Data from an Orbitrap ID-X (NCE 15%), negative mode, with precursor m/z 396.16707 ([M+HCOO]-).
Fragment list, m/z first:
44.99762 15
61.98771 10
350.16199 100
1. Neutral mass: 351.1695
2. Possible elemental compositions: C15H26FNO7 (-1.3 ppm), C19H21N5O2 (-1.9 ppm), C18H25NO6 (+1.9 ppm), C10H23FN9O2P (-2.2 ppm), C13H26ClN5O4 (+4.4 ppm); 20 CHNOPSFCl formulas within 5 ppm
3. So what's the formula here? C19H21N5O2
4. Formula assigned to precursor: C20H22N5O4-
5. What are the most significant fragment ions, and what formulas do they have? 350.16199 C19H20N5O2-
6. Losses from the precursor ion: CH2O2 (formic acid from the adduct) to 350.16199
7. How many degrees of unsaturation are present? 12
8. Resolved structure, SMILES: CN(C)c1cncc(OC2CCN(C(=O)c3ccc4[nH]ccc4c3)C2)n1
